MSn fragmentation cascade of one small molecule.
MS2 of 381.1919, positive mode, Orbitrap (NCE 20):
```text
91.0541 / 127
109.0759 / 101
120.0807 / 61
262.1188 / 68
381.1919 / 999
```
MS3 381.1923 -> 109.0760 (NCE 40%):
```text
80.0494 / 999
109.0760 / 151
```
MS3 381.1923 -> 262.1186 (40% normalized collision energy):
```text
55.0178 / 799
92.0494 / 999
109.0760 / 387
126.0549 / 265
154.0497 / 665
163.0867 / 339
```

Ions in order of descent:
C21H25N4O3+ -(C15H16N2O3)-> C6H9N2+
C21H25N4O3+ -(C8H9N)-> C13H16N3O3+
Note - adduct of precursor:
[M+H]+
Which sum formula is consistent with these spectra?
C21H24N4O3
Proposed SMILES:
O=C(CCNC(=O)C1CC(=O)N(Cc2ccccc2)C1)NCc1cccnc1
